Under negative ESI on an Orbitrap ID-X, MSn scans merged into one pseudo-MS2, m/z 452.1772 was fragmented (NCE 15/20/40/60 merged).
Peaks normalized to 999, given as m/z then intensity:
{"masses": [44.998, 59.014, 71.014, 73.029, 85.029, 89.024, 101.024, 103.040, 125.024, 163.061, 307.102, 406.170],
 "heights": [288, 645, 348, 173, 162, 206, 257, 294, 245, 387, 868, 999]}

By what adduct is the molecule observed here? [M+HCOO]-. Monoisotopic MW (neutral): 407.1791. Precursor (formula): C18H30NO12-. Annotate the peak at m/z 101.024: C4H5O3-. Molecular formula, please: C17H29NO10. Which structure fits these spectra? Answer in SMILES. CC(C)C(C#N)OC1OC(COC2OC(C)C(O)C(O)C2O)C(O)C(O)C1O.
